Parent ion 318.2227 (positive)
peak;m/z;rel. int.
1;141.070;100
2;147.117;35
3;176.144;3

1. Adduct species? [M+H]+
2. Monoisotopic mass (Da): 317.2143
3. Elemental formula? C23H27N
4. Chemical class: Benzenoids / Naphthalenes
5. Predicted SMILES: CN(Cc1ccc(C(C)(C)C)cc1)Cc1cccc2ccccc12
6. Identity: butenafine
7. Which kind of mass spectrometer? Orbitrap ID-X
8. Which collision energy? NCE 30%
